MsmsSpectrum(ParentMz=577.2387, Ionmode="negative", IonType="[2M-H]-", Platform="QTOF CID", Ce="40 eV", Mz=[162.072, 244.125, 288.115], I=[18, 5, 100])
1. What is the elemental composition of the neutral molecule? C15H16FN3O2
2. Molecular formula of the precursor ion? C30H31F2N6O4-
3. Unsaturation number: 9
4. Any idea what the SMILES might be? Cn1ccnc1CN1CC(C(=O)O)Cc2cc(F)ccc21
